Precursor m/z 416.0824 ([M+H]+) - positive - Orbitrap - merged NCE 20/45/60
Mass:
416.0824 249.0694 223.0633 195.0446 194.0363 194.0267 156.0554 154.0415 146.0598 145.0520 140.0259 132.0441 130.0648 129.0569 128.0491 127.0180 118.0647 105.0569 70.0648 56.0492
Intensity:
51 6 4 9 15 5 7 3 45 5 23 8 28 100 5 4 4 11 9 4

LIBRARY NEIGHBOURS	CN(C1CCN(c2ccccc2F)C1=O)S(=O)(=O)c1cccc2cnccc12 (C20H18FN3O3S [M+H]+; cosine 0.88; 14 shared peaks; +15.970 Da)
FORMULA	C20H18ClN3O3S
FRAGMENTS	146.0598 C9H8NO+, 130.0648 C9H8N+, 129.0569 C9H7N+
DIAGNOSTIC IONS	70.0648 = pyrrolinium (proline/pyrrolidine immonium)
SMILES	c1ccc(N2CCC(N(C)S(=O)(=O)c3cccc4cnccc34)C2=O)c(Cl)c1
